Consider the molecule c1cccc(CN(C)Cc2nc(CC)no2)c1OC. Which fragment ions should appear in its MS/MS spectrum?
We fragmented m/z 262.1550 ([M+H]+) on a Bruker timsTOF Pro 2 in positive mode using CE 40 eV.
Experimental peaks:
(65.0384 2)
(91.0542 100)
(93.0697 9)
(121.0650 41)
Collision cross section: 158.5
